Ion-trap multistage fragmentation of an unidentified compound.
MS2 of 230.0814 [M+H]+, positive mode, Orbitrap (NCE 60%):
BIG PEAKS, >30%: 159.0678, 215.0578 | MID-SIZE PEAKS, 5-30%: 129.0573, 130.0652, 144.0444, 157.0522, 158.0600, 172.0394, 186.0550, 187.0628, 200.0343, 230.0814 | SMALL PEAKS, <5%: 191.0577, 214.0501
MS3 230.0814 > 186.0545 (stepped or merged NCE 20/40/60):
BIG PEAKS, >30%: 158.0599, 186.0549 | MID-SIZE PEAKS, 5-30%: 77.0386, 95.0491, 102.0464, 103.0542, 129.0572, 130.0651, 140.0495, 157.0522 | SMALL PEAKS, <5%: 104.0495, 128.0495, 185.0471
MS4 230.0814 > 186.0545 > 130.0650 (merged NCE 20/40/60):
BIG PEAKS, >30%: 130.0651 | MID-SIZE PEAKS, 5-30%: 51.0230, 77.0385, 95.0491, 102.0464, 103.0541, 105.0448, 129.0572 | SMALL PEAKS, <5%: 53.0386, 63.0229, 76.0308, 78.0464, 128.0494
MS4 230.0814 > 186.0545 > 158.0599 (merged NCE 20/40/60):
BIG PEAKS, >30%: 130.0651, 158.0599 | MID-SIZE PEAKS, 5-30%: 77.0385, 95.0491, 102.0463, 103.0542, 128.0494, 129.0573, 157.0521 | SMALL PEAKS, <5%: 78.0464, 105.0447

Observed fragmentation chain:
C13H12NO3+ -(C2H4O)-> C11H8NO2+ -(C2O2)-> C9H8N+
C13H12NO3+ -(C2H4O)-> C11H8NO2+ -(CO)-> C10H8NO+
Q: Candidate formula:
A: C13H11NO3
Q: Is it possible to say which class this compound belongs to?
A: Organoheterocyclic compounds > Quinolines and derivatives
Q: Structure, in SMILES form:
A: COc1ccc2c(OC)c3ccoc3nc2c1
Q: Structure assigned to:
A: Evolitrine
Q: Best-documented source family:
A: Rutaceae
